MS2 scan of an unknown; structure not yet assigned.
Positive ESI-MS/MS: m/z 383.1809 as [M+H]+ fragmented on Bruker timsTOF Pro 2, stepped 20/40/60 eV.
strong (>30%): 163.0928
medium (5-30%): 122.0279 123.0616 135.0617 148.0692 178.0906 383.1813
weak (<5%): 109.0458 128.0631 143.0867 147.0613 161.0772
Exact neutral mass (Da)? 382.1726. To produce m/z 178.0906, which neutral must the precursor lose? C12H12FNO. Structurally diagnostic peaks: 109.0458 = fluorobenzyl. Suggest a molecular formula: C19H27FN2O3S. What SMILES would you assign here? Cc1cc(C(NC(=O)N2CCC(C)(C)S(=O)(=O)CC2)C2CC2)ccc1F.
